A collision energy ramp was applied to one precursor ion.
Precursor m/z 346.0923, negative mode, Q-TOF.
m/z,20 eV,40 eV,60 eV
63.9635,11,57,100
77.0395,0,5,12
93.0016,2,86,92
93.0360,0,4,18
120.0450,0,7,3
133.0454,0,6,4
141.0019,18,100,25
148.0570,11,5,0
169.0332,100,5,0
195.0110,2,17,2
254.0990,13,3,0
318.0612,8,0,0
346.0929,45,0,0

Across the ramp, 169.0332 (C8H9O2S-) is the base peak at the low end and 63.9635 (O2S-) at the high end.
Precursor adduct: [M-H]-
Annotated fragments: 254.0990 C16H13FNO-, 195.0110 C9H7O3S-, 169.0332 C8H9O2S-, 148.0570 C9H7FN-, 141.0019 C6H5O2S-, 93.0016 C2H5O2S-, 77.0395 C6H5-, 63.9635 O2S-
Identify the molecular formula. C18H18FNO3S
Structure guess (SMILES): N(C(=O)c1ccccc1S(=O)(=O)CC)C1CCc2cc(F)ccc21
